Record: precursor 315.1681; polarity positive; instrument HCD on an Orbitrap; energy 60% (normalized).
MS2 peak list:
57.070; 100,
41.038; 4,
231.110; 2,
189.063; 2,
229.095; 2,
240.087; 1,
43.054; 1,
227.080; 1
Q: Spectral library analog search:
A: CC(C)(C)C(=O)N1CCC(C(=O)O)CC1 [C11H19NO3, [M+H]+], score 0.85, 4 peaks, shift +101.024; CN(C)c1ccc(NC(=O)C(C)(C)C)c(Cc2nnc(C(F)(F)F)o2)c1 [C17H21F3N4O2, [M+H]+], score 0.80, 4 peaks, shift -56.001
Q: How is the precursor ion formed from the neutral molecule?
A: [M+H]+
Q: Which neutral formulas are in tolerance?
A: C16H21F3N2O (+0.7 ppm), C18H25ClF2 (-1.5 ppm), C14H18N8O (+1.5 ppm), C10H23FN4O6 (+2.1 ppm); 17 CHNOPSFCl formulas within 5 ppm
Q: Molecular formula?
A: C16H21F3N2O
Q: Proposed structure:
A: CC(C)(C)C(=O)Nc1cc(C(F)(F)F)ccc1N1CCCC1
